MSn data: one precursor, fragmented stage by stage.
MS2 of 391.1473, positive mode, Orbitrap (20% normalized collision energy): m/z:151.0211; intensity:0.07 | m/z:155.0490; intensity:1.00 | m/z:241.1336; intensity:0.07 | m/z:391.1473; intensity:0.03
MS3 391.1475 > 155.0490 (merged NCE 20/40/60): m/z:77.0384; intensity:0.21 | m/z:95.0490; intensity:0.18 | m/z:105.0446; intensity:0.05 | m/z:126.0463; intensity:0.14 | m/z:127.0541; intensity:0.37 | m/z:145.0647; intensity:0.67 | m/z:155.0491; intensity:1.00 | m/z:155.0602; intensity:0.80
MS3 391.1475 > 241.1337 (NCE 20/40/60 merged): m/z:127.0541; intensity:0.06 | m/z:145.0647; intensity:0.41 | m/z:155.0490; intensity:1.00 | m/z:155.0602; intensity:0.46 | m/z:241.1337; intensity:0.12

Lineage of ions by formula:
C23H23N2O2S+ -(C12H16N2OS)-> C11H7O+
C23H23N2O2S+ -(C8H6OS)-> C15H17N2O+
Question: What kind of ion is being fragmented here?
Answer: [M+H]+
Question: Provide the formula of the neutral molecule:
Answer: C23H22N2O2S
Question: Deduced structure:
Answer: O=C(c1cccc2ccccc12)N1CCN(C(=O)C2CC2c2cccs2)CC1
